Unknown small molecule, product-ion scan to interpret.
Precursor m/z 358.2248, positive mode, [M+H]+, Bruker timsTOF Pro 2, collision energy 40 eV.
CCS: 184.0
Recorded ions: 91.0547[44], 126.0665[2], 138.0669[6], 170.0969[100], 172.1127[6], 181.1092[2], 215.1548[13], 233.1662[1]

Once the [M+H]+ adduct is accounted for, M = 358.2248 - 1.0073 = 357.2175 Da.
29 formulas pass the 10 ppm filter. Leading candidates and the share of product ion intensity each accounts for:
C10H29FN9O2P +2.6 ppm, 69%
C19H27N5O2 +2.9 ppm, 100%
C24H27N3 -8.3 ppm, 94%
Discriminating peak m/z 138.0669: C19H27N5O2 explains as C6H8N3O+; C24H27N3 has no candidate.
Looks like C19H27N5O2 is the answer: fragments fit, +2.9 ppm, RDBE 9.
Consistent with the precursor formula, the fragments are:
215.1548 C14H19N2+, loss of C5H9N3O2
172.1127 C12H14N+, loss of C7H14N4O2
170.0969 C12H12N+, loss of C7H16N4O2
138.0669 C6H8N3O+, loss of C13H20N2O
91.0547 C7H7+, loss of C12H21N5O2; benzyl/tropylium
Substructure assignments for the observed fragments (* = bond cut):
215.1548 *CN(C)CC1(*)CCN(Cc2ccccc2)C1
172.1127 *CC1(*)CCN(Cc2ccccc2)C1
170.0969 *CC1(*)CCN(Cc2ccccc2)C1
138.0669 *Cc1nnc2n1CCOC2
Taken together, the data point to C1OCCn2c1nnc2CN(C)CC1(O)CCN(Cc2ccccc2)C1 (C19H27N5O2).
No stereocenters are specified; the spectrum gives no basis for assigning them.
